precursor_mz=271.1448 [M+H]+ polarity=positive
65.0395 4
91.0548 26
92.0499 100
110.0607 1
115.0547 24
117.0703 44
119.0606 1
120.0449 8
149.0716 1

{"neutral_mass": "270.1368", "formula": "C16H18N2O2", "groups": "amide, alcohol, benzene ring, pyridine", "smiles": "Cc1cccc(C(=O)NCC(O)Cc2ccccc2)n1", "instrument": "Bruker timsTOF Pro 2", "collision_energy": "40 eV", "ccs": "164.2"}
